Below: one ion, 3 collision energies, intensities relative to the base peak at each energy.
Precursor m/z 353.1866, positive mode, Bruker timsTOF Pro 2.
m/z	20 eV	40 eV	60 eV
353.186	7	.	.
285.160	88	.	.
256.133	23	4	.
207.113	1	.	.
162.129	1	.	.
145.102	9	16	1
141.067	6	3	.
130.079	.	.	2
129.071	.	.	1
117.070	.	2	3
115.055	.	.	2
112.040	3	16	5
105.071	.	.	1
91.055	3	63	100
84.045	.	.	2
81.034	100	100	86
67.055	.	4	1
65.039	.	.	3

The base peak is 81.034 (C5H5O+) when the collision energy is low and 91.055 (C7H7+) when it is high.
{"adduct": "[M+H]+", "formula": "C21H24N2O3", "smiles": "N(CC1(c2ccccc2)CCC1)C(=O)C1CC(=O)N(Cc2ccco2)C1"}
